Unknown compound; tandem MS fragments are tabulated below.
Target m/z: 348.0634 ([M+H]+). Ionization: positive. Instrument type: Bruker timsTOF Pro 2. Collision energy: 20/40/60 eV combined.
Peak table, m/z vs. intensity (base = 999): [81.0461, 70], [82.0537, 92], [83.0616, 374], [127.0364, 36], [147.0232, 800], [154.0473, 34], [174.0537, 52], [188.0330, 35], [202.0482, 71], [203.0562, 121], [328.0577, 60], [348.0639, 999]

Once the [M+H]+ adduct is accounted for, M = 348.0634 - 1.0073 = 347.0561 Da.
Taking C13H12F3N3O3S from the 110 candidates at 10 ppm (+2.8 ppm error, RDBE 8).
Breaking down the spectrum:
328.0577 C13H12F2N3O3S+, loss of hydrogen fluoride (FH)
202.0482 C9H7F3NO+, loss of C4H6N2O2S
174.0537 C8H7F3N+, loss of C5H6N2O3S
83.0616 C4H7N2+, loss of C9H6F3NO3S
82.0537 C4H6N2+, loss of C9H7F3NO3S
Observed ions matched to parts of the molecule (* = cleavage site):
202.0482 *N1CCOc2c1cccc2C(F)(F)F
83.0616 *c1cn(C)cn1
82.0537 *c1cn(C)cn1
On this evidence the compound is 4-[(1-methyl-1H-imidazol-4-yl)sulfonyl]-8-(trifluoromethyl)-3,4-dihydro-2H-1,4-benzoxazine (C13H12F3N3O3S), SMILES Cn1cnc(S(=O)(=O)N2CCOc3c2cccc3C(F)(F)F)c1.
